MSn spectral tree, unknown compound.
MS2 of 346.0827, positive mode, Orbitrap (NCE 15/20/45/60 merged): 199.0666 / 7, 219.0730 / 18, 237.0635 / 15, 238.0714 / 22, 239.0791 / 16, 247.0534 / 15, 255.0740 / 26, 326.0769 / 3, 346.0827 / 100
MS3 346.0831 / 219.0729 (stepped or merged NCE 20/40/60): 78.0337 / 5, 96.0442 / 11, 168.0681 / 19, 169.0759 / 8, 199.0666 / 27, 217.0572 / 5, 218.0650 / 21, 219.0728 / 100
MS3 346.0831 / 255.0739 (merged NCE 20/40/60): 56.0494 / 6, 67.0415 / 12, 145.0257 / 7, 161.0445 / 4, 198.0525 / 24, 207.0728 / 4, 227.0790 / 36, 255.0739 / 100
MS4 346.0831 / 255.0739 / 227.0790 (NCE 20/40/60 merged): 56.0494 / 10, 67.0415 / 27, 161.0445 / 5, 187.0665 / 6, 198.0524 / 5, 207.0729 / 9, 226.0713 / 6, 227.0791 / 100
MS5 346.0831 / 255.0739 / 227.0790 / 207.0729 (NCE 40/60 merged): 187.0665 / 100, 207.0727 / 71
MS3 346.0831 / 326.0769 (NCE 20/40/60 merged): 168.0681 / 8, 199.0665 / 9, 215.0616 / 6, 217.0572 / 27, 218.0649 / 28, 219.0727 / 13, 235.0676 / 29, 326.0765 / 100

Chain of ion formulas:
C14H15F3N3O2S+, minus C2H6FNO2S gives C12H9F2N2+
C14H15F3N3O2S+, minus FH gives C14H14F2N3O2S+
adduct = [M+H]+
formula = C14H14F3N3O2S
smiles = CN(C)S(=O)(=O)c1ccc(Nc2cccc(C(F)(F)F)c2)nc1
name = N,N-dimethyl-6-[3-(trifluoromethyl)anilino]-3-pyridinesulfonamide
